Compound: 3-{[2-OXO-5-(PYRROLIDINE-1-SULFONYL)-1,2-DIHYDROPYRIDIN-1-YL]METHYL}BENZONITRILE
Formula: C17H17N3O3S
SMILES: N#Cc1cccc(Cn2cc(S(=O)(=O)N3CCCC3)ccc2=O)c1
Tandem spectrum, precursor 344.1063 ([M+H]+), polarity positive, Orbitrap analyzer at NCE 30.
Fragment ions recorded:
* 116.049  100
* 70.065  12
* 134.027  6
* 227.049  4
* 185.107  3
